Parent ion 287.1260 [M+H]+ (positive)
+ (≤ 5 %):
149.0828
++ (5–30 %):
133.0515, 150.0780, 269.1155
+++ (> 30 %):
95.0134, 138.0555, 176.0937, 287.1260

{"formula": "C13H14N6O2", "precursor_ion": "C13H15N6O2+", "fragments": "269.1155 C13H13N6O+; 176.0937 C8H10N5+; 150.0780 C6H8N5+; 138.0555 C7H8NO2+; 133.0515 C6H5N4+; 95.0134 C5H3O2+", "smiles": "Cn1ncc2c(NCCNC(=O)c3ccco3)ncnc21", "instrument": "Bruker timsTOF Pro 2", "collision_energy": "20/40/60 eV combined", "ccs": "164.7"}
